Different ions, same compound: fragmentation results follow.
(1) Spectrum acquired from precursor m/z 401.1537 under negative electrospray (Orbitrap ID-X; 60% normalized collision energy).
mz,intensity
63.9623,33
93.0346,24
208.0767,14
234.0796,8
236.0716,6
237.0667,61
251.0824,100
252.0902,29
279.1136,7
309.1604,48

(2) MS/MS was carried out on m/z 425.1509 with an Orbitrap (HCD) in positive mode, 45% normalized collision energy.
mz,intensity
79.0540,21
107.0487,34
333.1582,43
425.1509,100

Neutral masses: 402.1610 from 401.1537 as [M-H]-; 402.1617 from 425.1509 as [M+Na]+.
Formula: C21H26N2O4S
Fragments: from the [M+Na]+ precursor, 333.1582 C19H22N2NaO2+; 107.0487 C7H7O+; 79.0540 C6H7+
Smiles: CCCCOc1ccc(C(=O)Nc2cc(N3CCCS3(=O)=O)ccc2C)cc1
